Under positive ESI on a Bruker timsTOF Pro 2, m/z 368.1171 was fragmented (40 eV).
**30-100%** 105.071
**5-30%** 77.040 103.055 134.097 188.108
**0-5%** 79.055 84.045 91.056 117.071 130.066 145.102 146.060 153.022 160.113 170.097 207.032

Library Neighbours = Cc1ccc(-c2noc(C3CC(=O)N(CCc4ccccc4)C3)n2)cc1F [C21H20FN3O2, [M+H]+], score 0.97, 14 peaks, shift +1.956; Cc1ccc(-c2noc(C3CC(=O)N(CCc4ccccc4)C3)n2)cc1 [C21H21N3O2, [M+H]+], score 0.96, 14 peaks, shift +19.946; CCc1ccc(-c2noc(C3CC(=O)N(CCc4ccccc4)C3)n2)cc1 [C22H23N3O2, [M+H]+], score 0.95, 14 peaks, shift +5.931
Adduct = [M+H]+
Neutral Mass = 367.1088
Formula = C20H18ClN3O2
Fragments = 188.108 C12H14NO+, 134.097 C9H12N+, 105.071 C8H9+, 103.055 C8H7+, 77.040 C6H5+
Diagnostic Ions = 77.040 = phenyl
Smiles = O=C1CC(c2nc(-c3ccccc3Cl)no2)CN1CCc1ccccc1
